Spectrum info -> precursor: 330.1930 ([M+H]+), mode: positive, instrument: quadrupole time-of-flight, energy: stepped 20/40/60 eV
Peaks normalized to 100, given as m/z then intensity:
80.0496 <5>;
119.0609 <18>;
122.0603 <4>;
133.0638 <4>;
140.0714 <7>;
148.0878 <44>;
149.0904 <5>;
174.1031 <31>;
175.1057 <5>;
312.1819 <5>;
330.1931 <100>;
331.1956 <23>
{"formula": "C17H23N5O2", "smiles": "CN(C)C(=O)C1CC(=O)N(C2CN(c3ccnc(C4CC4)n3)C2)C1", "name": "1-[1-(2-cyclopropylpyrimidin-4-yl)azetidin-3-yl]-N,N-dimethyl-5-oxopyrrolidine-3-carboxamide"}
